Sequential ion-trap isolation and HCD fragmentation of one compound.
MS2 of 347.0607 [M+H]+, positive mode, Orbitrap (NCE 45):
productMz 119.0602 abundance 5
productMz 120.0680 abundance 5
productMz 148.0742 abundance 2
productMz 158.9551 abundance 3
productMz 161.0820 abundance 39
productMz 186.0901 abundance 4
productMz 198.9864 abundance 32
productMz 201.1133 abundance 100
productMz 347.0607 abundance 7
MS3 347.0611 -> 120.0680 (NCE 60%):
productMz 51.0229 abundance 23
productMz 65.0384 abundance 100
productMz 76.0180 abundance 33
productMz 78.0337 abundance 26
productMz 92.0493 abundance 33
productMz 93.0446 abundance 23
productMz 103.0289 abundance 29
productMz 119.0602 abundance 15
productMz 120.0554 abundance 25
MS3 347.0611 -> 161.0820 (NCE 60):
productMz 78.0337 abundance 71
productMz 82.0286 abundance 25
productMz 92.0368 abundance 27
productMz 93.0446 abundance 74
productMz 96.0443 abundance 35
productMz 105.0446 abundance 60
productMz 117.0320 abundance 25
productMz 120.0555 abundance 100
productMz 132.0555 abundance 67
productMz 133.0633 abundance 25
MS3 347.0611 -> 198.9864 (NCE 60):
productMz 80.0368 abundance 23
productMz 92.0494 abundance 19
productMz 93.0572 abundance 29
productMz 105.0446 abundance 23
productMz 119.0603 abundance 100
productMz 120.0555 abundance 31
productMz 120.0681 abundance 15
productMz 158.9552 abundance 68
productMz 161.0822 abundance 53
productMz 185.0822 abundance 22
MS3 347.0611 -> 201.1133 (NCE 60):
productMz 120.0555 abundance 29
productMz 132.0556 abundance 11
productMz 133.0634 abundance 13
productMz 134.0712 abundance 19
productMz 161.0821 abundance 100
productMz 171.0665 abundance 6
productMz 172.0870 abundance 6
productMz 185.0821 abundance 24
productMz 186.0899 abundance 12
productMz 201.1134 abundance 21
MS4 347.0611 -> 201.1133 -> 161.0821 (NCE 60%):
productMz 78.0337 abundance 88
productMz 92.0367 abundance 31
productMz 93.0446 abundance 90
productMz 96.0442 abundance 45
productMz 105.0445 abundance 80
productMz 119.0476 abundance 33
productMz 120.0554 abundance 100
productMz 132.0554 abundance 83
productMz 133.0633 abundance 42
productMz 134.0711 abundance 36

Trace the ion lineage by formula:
C14H16BrN6+ -(C7H8BrN4)-> C7H8N2+
C14H16BrN6+ -(C6H7BrN2)-> C8H9N4+
C14H16BrN6+ -(C7H8N4)-> C7H8BrN2+
C14H16BrN6+ -(C3H3BrN2)-> C11H13N4+ -(C3H4)-> C8H9N4+
Question: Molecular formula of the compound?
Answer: C14H15BrN6
Question: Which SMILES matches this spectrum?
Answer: Cn1c(N2CC(Cn3cc(Br)cn3)C2)nc2cccnc21
